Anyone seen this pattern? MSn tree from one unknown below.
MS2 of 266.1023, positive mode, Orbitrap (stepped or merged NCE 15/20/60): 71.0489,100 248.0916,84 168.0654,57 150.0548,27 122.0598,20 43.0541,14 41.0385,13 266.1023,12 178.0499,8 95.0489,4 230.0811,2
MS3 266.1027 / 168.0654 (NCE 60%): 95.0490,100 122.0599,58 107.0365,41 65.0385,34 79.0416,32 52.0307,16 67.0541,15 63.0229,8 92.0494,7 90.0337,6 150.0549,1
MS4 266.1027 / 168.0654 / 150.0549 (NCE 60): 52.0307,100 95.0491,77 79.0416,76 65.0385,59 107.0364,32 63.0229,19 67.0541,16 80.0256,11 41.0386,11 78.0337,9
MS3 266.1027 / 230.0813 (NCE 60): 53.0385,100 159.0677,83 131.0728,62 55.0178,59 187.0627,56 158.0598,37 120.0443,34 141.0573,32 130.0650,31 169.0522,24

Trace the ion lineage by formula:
C13H16NO5+, minus C5H6O2 gives C8H10NO3+, minus H2O gives C8H8NO2+
C13H16NO5+, minus H4O2 gives C13H12NO3+
{"adduct": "[M+H]+", "formula": "C13H15NO5", "smiles": "C1CCC(C(=O)Nc2ccc(OC)cc2C(=O)O)O1", "name": "5-methoxy-2-[(2S)-oxolane-2-amido]benzoic acid"}
